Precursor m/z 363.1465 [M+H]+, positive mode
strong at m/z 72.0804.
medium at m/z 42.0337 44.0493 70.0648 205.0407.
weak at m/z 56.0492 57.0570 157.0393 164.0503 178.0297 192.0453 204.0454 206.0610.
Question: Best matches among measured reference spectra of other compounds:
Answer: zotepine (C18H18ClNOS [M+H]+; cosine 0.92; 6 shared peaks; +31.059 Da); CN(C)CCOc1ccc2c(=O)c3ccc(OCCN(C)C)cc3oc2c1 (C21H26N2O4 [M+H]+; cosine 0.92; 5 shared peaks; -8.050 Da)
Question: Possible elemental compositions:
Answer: C17H19FN4O4 (+0.5 ppm), C17H27FO3S2 (+1.8 ppm), C12H20ClFN8O2 (+2.9 ppm); 47 CHNOPSFCl formulas within 5 ppm
Question: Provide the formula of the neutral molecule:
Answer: C17H19FN4O4
Question: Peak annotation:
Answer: 205.0407 C10H6FN2O2+; 72.0804 C4H10N+; 70.0648 C4H8N+; 44.0493 C2H6N+; 42.0337 C2H4N+
Question: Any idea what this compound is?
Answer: Marbofloxacin
Question: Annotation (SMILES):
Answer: CN1CCN(c2c(F)cc3c(=O)c(C(=O)O)cn4c3c2OCN4C)CC1
Question: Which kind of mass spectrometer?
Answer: Orbitrap ID-X
Question: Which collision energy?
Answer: NCE 60%
